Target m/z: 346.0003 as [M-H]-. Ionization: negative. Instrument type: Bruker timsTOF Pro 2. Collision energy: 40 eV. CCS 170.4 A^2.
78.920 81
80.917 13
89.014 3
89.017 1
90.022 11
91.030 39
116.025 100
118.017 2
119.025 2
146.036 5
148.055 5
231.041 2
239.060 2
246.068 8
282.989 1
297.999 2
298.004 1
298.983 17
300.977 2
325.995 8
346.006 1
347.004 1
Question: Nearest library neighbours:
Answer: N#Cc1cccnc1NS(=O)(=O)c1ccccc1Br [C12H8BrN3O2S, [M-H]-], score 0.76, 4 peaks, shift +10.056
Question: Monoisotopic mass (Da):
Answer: 347.0070
Question: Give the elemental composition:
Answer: C15H11BrFN3O
Question: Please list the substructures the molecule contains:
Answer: amide; nitrile; benzene ring; aryl fluoride; aryl bromide
Question: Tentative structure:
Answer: N#Cc1ccc(C(=O)N2CCc3c(Br)ccc(F)c3C2)[nH]1
Question: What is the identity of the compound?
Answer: 5-(5-bromo-8-fluoro-1,2,3,4-tetrahydroisoquinoline-2-carbonyl)-1H-pyrrole-2-carbonitrile
